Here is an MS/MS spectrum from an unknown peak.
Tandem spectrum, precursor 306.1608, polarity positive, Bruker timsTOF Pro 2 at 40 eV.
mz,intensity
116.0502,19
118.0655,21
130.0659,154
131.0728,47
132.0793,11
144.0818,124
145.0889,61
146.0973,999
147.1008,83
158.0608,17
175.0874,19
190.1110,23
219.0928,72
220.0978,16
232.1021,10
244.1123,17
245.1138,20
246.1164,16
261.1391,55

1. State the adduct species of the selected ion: [M+H]+
2. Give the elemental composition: C19H19N3O
3. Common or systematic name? 1-[(2-cyanophenyl)methyl]-2-methyl-1,2,3,4-tetrahydroquinoline-4-carboxamide
4. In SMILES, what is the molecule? CC1CC(C(N)=O)c2ccccc2N1Cc1ccccc1C#N
